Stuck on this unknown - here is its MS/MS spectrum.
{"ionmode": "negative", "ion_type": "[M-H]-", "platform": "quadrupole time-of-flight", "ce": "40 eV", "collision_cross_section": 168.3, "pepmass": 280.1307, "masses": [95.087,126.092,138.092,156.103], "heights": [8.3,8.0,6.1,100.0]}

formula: C13H19N3O4
name: 2-{3-[3-(oxan-4-yl)propanamido]-1H-pyrazol-1-yl}acetic acid
smiles: O=C(O)Cn1ccc(NC(=O)CCC2CCOCC2)n1
